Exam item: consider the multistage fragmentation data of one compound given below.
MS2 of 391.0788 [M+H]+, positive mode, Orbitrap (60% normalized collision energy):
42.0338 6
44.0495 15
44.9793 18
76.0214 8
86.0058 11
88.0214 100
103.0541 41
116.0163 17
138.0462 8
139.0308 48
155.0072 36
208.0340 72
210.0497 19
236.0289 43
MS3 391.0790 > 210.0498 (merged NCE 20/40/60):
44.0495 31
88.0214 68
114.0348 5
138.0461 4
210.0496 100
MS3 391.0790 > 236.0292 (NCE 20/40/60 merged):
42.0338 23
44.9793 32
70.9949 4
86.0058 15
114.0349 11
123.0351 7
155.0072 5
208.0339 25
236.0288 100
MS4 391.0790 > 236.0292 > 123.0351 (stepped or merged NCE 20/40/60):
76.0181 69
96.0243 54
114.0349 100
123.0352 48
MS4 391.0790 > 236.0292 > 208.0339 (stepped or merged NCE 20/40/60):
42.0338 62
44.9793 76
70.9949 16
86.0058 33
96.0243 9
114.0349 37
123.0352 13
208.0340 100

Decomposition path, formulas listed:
C18H17ClFN4OS+ -(C9H8ClNO)-> C9H9FN3S+
C18H17ClFN4OS+ -(C8H10ClN)-> C10H7FN3OS+ -(CO)-> C9H7FN3S+
FORMULA	C18H16ClFN4OS
SMILES	Cc1nc(Nc2ccc(F)cn2)sc1C(=O)NCCc1ccc(Cl)cc1
